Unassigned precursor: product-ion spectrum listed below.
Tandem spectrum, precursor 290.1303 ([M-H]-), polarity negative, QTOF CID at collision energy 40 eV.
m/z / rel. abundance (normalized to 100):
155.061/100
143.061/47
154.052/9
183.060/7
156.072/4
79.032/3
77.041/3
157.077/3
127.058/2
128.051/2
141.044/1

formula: C18H17N3O
smiles: Cc1ccccc1NC(=O)Cn1cc(-c2ccccc2)cn1
